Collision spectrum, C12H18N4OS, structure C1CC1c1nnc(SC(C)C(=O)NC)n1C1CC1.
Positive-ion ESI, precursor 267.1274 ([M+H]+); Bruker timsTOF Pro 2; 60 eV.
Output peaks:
abundant, >30%: 68.049 | less abundant, 5-30%: 67.041	69.033	71.990	77.038	81.044	83.060	108.056	110.071	125.018	126.012	134.071	140.028	141.036	142.044	166.045
CCS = 159.5
